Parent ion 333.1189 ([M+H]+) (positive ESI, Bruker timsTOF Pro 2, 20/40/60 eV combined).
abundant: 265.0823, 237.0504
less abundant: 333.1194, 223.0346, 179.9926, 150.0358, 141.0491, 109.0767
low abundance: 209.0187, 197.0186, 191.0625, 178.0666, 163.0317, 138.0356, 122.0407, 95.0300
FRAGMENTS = 265.0823 C13H14FN2OS+; 237.0504 C11H10FN2OS+; 223.0346 C10H8FN2OS+; 179.9926 C8H3FNOS+
FORMULA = C16H17FN4OS
SMILES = CCn1c(SCCCn2ccnc2)nc2ccc(F)cc2c1=O
